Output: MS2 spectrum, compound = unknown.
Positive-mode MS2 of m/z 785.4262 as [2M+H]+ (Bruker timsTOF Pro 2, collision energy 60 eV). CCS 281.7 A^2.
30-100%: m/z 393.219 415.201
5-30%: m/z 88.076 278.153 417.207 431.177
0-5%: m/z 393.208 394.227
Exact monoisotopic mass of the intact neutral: 392.2100. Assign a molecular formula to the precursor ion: C48H57N4O6+. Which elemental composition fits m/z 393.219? C24H29N2O3+. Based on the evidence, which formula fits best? C24H28N2O3. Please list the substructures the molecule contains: amide, benzene ring, morpholine. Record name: 1-methyl-N-{4-[2-(morpholin-4-yl)-2-oxoethyl]phenyl}-1,2,3,4-tetrahydronaphthalene-1-carboxamide. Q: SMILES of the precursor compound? C1COCCN1C(=O)Cc1ccc(NC(=O)C2(C)CCCc3ccccc32)cc1.
